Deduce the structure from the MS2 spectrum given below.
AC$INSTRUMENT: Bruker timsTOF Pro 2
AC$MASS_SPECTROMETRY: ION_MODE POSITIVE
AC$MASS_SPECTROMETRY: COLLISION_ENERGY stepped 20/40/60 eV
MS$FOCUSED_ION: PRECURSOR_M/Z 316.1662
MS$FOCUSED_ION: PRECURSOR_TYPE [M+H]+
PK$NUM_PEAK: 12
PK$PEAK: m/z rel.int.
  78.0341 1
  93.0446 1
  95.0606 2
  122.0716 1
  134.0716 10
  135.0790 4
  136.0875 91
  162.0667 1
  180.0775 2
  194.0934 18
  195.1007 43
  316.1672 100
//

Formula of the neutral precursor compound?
C17H21N3O3
Compound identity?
methyl 3-[(3,5-dimethylphenoxy)methyl]-5H,6H,7H,8H-[1,2,4]triazolo[4,3-a]pyridine-6-carboxylate
Compound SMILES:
C1Cc2nnc(COc3cc(C)cc(C)c3)n2CC1C(=O)OC
